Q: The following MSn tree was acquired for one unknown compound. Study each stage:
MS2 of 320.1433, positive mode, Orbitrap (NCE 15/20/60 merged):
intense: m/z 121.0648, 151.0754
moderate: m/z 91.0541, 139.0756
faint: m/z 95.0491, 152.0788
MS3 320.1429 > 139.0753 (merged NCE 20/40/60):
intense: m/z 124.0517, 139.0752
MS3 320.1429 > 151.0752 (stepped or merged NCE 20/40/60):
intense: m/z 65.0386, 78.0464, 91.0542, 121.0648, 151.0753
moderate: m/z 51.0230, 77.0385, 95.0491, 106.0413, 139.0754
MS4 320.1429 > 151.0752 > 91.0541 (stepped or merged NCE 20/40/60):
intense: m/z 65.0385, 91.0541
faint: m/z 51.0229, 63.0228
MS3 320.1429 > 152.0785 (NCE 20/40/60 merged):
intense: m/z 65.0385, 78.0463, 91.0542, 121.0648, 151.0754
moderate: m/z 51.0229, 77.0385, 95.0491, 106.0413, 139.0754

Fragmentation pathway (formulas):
C16H22N3O2S+ -(C8H11N3S)-> C8H11O2+
C16H22N3O2S+ -(C7H11N3S)-> C9H11O2+ -(C2H4O2)-> C7H7+
Question: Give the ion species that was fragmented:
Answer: [M+H]+
Question: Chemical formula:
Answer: C16H21N3O2S
Question: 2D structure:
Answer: COc1ccc(CNCCCSc2ncccn2)c(OC)c1
